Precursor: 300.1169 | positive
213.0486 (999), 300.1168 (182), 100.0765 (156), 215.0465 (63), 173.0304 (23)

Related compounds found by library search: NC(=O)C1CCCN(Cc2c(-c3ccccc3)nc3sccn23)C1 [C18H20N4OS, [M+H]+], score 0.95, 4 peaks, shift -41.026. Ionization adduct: [M+H]+. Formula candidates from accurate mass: C16H17N3OS (+1.3 ppm), C11H17F4N3S (+5.7 ppm), C8H16ClF2N7O (+7.8 ppm), C18H15F2NO (-8.5 ppm), C12H23ClFNO2S (-8.6 ppm); 33 CHNOPSFCl formulas within 10 ppm. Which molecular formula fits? C16H17N3OS. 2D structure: c1ccc2c(-c3csc(CN4CCOCC4)n3)c[nH]c2c1. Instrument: Bruker timsTOF Pro 2. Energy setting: 20 eV. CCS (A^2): 170.4.
